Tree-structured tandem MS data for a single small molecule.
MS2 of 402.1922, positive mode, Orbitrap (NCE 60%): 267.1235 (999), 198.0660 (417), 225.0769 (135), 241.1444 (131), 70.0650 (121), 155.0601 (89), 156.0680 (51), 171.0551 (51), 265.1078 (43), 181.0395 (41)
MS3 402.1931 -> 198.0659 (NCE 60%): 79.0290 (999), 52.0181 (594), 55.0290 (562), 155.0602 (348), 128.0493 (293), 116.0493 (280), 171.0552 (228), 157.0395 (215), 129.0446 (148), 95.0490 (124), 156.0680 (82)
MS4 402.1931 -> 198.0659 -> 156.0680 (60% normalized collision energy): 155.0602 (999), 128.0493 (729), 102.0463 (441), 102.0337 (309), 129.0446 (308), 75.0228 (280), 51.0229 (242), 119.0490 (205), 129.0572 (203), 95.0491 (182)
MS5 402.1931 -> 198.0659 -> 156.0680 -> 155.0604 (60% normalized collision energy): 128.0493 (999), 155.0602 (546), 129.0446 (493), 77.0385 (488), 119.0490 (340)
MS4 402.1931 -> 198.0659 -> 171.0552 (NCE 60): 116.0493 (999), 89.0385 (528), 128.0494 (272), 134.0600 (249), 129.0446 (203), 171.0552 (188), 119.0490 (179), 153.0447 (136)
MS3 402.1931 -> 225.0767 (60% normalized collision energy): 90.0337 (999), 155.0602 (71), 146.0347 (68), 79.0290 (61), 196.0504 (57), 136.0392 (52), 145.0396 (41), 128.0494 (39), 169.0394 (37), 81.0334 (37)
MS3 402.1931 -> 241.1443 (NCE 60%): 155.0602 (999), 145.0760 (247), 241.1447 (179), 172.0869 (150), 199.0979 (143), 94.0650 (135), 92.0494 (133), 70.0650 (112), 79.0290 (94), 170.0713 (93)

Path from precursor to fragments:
C23H24N5O2+ -(C12H16N2O)-> C11H8N3O+ -(CNO)-> C10H8N2+ -(H)-> C10H7N2+
C23H24N5O2+ -(C12H16N2O)-> C11H8N3O+ -(CHN)-> C10H7N2O+
C23H24N5O2+ -(C11H15NO)-> C12H9N4O+
C23H24N5O2+ -(C9H7NO2)-> C14H17N4+
Q: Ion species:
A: [M+H]+
Q: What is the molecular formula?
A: C23H23N5O2
Q: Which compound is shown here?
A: 3-(3-ACETYLPHENYL)-1-{3-[6-(PYRROLIDIN-1-YL)PYRIDAZIN-3-YL]PHENYL}UREA
Q: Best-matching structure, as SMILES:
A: CC(=O)c1cccc(NC(=O)Nc2cccc(-c3ccc(N4CCCC4)nn3)c2)c1
